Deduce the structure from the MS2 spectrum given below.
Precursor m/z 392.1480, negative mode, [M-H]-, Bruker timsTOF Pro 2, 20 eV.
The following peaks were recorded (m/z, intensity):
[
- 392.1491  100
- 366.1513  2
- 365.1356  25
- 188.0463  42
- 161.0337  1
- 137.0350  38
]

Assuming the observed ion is [M-H]-, M is 392.1480 + 1.0073 = 393.1553 Da.
113 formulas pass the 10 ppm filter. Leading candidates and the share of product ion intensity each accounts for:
C19H19N7O3 +0.9 ppm, 98%
C14H22F3N7OS -1.5 ppm, 98%
C16H20FN7O4 -2.0 ppm, 98%
C19H27N3O2S2 +2.1 ppm, 98%
Rather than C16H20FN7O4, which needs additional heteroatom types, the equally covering C19H19N7O3 is selected (+0.9 ppm, RDBE 14).
Candidate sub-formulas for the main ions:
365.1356 C18H17N6O3-, loss of hydrogen cyanide (CHN)
188.0463 C9H6N3O2-, loss of C10H12N4O
Fragment-to-structure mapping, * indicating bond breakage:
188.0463 *c1cnn(-c2ccc([N+](=O)[O-])cc2)c1
Identified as c1cc(-n2cc(C(=O)NC3CCN(c4ncccn4)CC3)cn2)ccc1[N+](=O)[O-] (molecular formula C19H19N7O3).
